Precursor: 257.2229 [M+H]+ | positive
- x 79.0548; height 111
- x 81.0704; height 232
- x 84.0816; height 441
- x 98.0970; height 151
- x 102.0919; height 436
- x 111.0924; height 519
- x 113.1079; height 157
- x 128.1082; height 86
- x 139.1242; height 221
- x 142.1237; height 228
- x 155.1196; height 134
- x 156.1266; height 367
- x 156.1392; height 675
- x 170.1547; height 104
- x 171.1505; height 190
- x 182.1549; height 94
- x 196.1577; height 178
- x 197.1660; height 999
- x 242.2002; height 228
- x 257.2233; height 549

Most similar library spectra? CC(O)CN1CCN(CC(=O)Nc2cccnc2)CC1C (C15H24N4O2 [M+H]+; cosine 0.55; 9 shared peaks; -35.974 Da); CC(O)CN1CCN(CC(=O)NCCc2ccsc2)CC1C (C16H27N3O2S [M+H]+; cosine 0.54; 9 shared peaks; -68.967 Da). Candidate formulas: C14H28N2O2 (+2.1 ppm). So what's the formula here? C14H28N2O2. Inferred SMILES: C1CCCC(CN2CCN(CC(C)O)C(C)C2)O1. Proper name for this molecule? 1-{2-methyl-4-[(oxan-2-yl)methyl]piperazin-1-yl}propan-2-ol. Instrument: Bruker timsTOF Pro 2. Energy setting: 40 eV. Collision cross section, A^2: 163.3.
